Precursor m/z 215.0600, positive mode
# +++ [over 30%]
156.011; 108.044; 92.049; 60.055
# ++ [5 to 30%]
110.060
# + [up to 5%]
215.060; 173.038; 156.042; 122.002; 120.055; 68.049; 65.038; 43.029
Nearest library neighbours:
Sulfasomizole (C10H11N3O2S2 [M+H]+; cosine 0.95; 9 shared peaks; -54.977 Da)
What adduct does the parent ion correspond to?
[M+H]+
Formula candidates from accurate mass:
C7H10N4O2S (+1.3 ppm), C15H6N2 (-1.8 ppm), C6H12ClFN2O3 (+3.2 ppm), C5H12FN2O4P (+4.0 ppm); 8 CHNOPSFCl formulas within 5 ppm
What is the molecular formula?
C7H10N4O2S
Annotated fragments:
156.011 C6H6NO2S+; 92.049 C6H6N+; 60.055 CH6N3+
Based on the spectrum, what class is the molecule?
Benzene and substituted derivatives / Benzenesulfonamides
Give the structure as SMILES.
NC(N)=NS(=O)(=O)c1ccc(N)cc1
Proposed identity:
sulfaguanidine
Instrument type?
Orbitrap ID-X
Energy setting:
30% (normalized)
